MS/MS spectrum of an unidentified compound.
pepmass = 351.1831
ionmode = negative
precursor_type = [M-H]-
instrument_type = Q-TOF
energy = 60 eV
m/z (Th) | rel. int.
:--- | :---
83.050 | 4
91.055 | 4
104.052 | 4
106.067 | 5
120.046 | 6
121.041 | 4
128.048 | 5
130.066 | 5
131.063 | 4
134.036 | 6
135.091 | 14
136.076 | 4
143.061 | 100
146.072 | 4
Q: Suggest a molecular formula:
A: C20H24N4O2
Q: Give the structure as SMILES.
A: Cn1cc(C2OCCCC2CNc2nc3ccccc3cc2CO)cn1
